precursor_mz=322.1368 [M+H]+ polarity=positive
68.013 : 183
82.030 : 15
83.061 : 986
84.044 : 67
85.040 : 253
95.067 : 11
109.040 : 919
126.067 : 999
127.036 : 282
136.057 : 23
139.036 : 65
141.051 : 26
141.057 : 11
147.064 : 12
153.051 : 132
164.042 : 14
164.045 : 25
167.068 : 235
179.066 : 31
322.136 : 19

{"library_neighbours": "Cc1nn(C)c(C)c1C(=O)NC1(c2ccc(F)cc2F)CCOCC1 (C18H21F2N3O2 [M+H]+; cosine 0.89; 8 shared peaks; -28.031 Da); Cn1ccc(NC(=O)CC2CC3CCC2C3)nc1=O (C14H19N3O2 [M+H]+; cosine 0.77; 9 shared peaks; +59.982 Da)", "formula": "C16H17F2N3O2", "name": "N-[4-(2,4-difluorophenyl)oxan-4-yl]-5-methyl-1H-pyrazole-4-carboxamide", "smiles": "Cc1[nH]ncc1C(=O)NC1(c2ccc(F)cc2F)CCOCC1", "instrument": "Bruker timsTOF Pro 2", "collision_energy": "40 eV", "ccs": "181.6"}
